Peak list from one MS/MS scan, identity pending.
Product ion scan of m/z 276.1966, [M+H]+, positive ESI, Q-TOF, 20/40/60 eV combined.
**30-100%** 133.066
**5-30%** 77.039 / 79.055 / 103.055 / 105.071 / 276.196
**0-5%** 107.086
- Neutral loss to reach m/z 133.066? C8H17NO
- Formula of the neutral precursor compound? C17H25NO2
- how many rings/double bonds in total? 6
- Which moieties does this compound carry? amide; benzene ring
- Structure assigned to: 2,4-dimethyl-N-[4-(oxolan-2-yl)butan-2-yl]benzamide
- Best-matching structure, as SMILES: Cc1ccc(C(=O)NC(C)CCC2CCCO2)c(C)c1
